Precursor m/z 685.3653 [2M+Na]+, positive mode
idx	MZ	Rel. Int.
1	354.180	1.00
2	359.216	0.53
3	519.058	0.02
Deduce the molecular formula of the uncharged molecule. C18H25N3O3. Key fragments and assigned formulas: 354.180 C18H25N3NaO3+. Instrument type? Bruker timsTOF Pro 2. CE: stepped 20/40/60 eV.
